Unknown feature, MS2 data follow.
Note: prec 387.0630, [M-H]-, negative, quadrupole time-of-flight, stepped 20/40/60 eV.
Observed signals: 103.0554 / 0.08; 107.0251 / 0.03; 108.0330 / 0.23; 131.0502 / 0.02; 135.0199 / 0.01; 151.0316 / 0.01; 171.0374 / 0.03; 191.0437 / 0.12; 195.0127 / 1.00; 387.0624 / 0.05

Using [M-H]-, the arithmetic 387.0630 + 1.0073 gives 388.0703 Da for M.
211 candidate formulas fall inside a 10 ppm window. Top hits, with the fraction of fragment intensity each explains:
C14H12N8O4S +0.1 ppm, 100%
C16H15F3N2O4S -0.5 ppm, 100%
C15H17ClF4O5 +0.5 ppm, 100%
C18H13FN2O7 -1.0 ppm, 100%
Candidates C16H15F3N2O4S and C14H12N8O4S explain the spectrum equally; C16H15F3N2O4S is correct (-0.5 ppm, RDBE 9).
Taking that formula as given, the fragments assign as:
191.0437 C7H6F3N2O-, loss of C9H8O3S
108.0330 C5H4N2O-, loss of C11H10F3O3S
Fragment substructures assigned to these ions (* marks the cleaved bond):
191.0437 *Nc1ccc(OCC(F)(F)F)nc1
108.0330 *Nc1ccc(O*)nc1
Confirmed: O(CC(F)(F)F)c1ccc(NC(=O)c2ccccc2S(=O)(=O)CC)cn1 (C16H15F3N2O4S).
